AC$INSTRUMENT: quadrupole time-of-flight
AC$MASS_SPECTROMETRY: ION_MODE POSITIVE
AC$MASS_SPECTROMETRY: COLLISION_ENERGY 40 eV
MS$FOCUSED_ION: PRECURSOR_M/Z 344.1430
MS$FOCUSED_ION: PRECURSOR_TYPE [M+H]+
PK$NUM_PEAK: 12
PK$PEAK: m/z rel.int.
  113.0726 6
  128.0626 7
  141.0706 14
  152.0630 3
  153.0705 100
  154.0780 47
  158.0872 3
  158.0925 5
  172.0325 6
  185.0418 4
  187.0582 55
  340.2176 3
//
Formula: C18H21N3O2S
Smiles: NC1CCN(C(=O)C(=O)NC(Cc2ccccc2)c2cccs2)C1
